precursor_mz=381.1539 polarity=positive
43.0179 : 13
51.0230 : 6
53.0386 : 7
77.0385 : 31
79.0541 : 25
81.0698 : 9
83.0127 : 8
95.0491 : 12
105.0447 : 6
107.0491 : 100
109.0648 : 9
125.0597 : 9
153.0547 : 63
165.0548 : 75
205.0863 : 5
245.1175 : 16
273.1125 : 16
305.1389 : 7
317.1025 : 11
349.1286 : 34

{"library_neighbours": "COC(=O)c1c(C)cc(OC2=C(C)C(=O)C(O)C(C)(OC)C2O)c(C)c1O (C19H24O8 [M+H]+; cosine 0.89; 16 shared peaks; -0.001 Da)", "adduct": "[M+H]+", "neutral_mass": "380.1471", "candidate_formulas": "C19H24O8 (-1.3 ppm), C10H26F2N6O3S2 (-2.5 ppm), C18H27F3OS2 (+2.8 ppm), C16H30ClN2O2PS (+3.2 ppm); 54 CHNOPSFCl formulas within 5 ppm", "formula": "C19H24O8", "fragments": "165.0548 C9H9O3+, 153.0547 C8H9O3+, 107.0491 C7H7O+", "diagnostic_ions": "77.0385 = phenyl", "groups": "ester; ketone; phenol; alcohol; methoxy; benzene ring", "name": "methyl 2-(4,5-dihydroxy-6-methoxy-3,6-dimethyl-2-oxocyclohex-3-en-1-yl)oxy-4-hydroxy-3,6-dimethylbenzoate", "smiles": "COC(=O)c1c(C)cc(O)c(C)c1OC1C(=O)C(C)=C(O)C(O)C1(C)OC", "reported_from": "Penicillium roseopurpureum", "instrument": "Orbitrap ID-X, MSn scans merged into one pseudo-MS2", "collision_energy": "stepped or merged NCE 15/20/40/60"}
